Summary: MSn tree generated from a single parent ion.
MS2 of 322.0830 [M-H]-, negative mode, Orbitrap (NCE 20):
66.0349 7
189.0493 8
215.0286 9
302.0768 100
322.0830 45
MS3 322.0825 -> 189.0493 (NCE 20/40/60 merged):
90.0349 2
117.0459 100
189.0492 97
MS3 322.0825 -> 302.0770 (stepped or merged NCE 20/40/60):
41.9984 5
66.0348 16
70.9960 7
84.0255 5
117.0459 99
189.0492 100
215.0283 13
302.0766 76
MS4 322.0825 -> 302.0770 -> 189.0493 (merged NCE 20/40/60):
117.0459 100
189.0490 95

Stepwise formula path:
C15H14F2N3OS- -(C5H5F2NO)-> C10H9N2S-
C15H14F2N3OS- -(FH)-> C15H13FN3OS- -(C5H4FNO)-> C10H9N2S-
Best-fit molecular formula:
C15H15F2N3OS
Output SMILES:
c1cc(-c2nc(C)cs2)ccc1NC(=O)N1CCC(F)(F)C1
